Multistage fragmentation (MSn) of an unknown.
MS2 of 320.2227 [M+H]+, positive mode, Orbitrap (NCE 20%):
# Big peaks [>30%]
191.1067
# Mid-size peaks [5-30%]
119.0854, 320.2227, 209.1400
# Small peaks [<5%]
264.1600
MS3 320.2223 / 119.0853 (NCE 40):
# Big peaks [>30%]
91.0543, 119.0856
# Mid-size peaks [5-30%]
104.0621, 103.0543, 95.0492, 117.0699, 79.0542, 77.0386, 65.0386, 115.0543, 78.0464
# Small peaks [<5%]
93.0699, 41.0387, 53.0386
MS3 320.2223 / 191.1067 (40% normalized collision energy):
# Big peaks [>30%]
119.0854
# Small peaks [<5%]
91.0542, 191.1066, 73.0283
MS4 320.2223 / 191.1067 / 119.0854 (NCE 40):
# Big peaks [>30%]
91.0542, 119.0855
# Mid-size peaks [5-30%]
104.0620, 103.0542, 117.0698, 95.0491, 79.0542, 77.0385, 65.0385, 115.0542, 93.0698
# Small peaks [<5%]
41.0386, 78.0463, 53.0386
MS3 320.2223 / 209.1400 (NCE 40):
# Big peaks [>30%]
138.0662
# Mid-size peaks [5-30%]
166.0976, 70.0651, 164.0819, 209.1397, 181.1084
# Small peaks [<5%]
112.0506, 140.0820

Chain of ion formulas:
C19H30NO3+, minus C10H19NO3 gives C9H11+
C19H30NO3+, minus C7H15NO gives C12H15O2+, minus C3H4O2 gives C9H11+
C19H30NO3+, minus C7H11O gives C12H19NO2+
{"formula": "C19H29NO3", "smiles": "Cc1cc(C2OCCO2)c(C)cc1CNC1CCOC(C)(C)C1"}
